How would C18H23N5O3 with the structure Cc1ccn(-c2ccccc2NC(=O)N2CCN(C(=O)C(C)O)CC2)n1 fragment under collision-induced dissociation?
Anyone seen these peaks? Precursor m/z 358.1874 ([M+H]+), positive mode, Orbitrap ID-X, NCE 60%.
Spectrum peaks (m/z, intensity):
S (> 30 %): m/z 200.0819 [C11H10N3O+]; 131.0604 [C8H7N2+]
M (5–30 %): m/z 173.0711 [C10H9N2O+]; 172.0871 [C10H10N3+]; 160.0506; 159.0553 [C9H7N2O+]; 155.0604 [C10H7N2+]; 145.0761 [C9H9N2+]; 132.0444 [C8H6NO+]; 117.0573; 104.0495 [C7H6N+]; 87.0917 [C4H11N2+]
W (≤ 5 %): m/z 185.0585 [C10H7N3O+]; 182.0715 [C11H8N3+]; 157.0762 [C10H9N2+]; 154.0652; 134.0600; 133.0397 [C7H5N2O+]; 113.0709 [C5H9N2O+]; 42.0339 [C2H4N+]
